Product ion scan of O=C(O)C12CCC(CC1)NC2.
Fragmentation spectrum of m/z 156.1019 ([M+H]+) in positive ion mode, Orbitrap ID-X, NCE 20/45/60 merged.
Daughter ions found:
strong (>30%): 156.1018 [C8H14NO2+]
medium (5-30%): 81.0696 [C6H9+] 93.0696 [C7H9+] 110.0962 [C7H12N+]
weak (<5%): 56.0493 [C3H6N+] 79.0539 [C6H7+] 91.0539 [C7H7+] 95.0489 [C6H7O+]
